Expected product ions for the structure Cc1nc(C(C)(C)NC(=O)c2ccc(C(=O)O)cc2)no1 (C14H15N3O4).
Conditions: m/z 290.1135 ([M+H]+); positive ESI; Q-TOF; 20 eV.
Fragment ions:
strong (>30%): 290.1120 177.0275 97.0654
medium (5-30%): 206.0545 260.1009
weak (<5%): 114.0922 194.0546 84.0816 96.0814 79.0552
CCS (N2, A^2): 162.9
